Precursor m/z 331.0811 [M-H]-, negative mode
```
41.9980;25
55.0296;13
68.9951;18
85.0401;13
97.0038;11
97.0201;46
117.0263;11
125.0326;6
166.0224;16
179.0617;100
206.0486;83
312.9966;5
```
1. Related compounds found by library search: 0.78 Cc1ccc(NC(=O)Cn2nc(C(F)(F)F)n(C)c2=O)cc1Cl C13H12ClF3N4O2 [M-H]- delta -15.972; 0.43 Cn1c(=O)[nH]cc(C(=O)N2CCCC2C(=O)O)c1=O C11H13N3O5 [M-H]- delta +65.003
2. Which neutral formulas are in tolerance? C13H20F4OS2 (-2.4 ppm), C15H15F3O5 (+3.7 ppm), C13H12F4N4O2 (-3.8 ppm), C12H13N8O2P (-4.6 ppm); 44 CHNOPSFCl formulas within 5 ppm
3. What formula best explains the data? C13H12F4N4O2
4. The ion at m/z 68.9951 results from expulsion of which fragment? C12H11FN4O2
5. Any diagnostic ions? 41.9980 = cyanate
6. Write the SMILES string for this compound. Cn1c(C(F)(F)F)nn(CC(=O)NCc2ccc(F)cc2)c1=O
7. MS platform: Orbitrap ID-X
8. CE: NCE 30%
